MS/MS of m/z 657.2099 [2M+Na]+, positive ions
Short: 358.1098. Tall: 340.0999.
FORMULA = C14H20FNO4S
INSTRUMENT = Bruker timsTOF Pro 2
COLLISION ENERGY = 20/40/60 eV combined
CCS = 252.6
